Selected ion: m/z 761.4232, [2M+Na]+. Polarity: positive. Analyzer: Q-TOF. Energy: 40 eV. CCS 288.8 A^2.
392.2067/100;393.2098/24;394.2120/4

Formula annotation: C20H27N5O2
